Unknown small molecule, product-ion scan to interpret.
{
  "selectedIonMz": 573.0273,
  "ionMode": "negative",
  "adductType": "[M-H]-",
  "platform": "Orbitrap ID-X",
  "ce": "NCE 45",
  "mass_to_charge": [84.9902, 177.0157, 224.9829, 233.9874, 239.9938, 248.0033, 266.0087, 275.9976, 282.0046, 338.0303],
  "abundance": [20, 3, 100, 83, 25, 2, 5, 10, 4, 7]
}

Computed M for [M-H]-: 573.0273 + 1.0073 = 574.0346
The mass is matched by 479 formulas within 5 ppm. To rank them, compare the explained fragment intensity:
C22H13Cl2F5N6O3 -0.1 ppm, 100%
C24H19Cl2F3N2O5S +0.3 ppm, 100%
C19H10F4N6O11 +0.4 ppm, 100%
C25H8F6N4O6 -0.4 ppm, 100%
Equal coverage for C24H19Cl2F3N2O5S and C19H10F4N6O11 in the MS/MS; the formula we report is C24H19Cl2F3N2O5S (+0.3 ppm, RDBE 14).
Main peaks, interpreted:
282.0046 C12H6F2NO3S-, loss of C12H12Cl2FNO2
84.9902 CF3O-, loss of C23H18Cl2N2O4S
Everything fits Anticancer agent 7, C24H19Cl2F3N2O5S, SMILES O=S(=O)(NC1COCC(n2c3ccc(Cl)cc3c3cc(Cl)ccc32)C1O)c1ccc(OC(F)(F)F)cc1.
